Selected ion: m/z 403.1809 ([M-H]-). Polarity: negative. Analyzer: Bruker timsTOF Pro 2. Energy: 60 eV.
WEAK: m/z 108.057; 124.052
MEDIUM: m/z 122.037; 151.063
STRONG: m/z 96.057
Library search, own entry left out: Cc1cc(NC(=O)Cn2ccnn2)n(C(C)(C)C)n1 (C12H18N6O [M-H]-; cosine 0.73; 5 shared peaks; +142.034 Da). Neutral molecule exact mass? 404.1882. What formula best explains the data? C20H28N4O3S. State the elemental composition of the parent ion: C20H27N4O3S-. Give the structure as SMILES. Cc1cccc(C(C)(C)NCC(=O)Nc2cc(C)nn2C2CCS(=O)(=O)C2)c1.
